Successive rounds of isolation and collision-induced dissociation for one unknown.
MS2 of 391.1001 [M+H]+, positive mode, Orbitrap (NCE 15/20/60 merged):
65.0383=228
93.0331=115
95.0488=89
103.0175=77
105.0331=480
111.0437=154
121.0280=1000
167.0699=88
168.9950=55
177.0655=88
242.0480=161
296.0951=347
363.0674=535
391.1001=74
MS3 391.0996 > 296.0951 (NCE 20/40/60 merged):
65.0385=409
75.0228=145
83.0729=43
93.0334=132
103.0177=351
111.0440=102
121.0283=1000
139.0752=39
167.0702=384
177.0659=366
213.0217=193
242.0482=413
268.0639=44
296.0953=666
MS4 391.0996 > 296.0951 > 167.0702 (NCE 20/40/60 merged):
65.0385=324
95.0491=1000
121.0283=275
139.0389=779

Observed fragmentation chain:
C15H23N2O6S2+ -(CH5NO2S)-> C14H18NO4S+
Question: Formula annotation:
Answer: C15H22N2O6S2
Question: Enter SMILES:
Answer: CCOC(=O)c1cccc(S(=O)(=O)N2CCCC(NS(C)(=O)=O)C2)c1
